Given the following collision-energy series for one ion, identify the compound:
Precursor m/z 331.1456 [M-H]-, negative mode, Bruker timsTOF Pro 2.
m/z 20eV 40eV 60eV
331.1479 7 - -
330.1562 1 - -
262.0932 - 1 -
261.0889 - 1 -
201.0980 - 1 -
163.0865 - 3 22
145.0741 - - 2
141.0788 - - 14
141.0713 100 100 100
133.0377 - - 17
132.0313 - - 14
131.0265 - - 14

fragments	163.0865 C9H11N2O-, 141.0713 C11H9-
formula	C21H20N2O2
smiles	CN(C)C(=O)c1ccc(NC(=O)Cc2cccc3ccccc23)cc1
